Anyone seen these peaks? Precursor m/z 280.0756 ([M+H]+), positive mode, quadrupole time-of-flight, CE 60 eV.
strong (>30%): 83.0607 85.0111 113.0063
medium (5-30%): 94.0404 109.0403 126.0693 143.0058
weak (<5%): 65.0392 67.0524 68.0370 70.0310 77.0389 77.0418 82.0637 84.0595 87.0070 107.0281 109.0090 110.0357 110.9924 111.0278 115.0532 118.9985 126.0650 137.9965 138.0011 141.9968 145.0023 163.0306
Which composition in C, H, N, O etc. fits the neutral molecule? C12H13N3O3S. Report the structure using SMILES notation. Cn1nccc1C(=O)NC(CC(=O)O)c1cccs1.
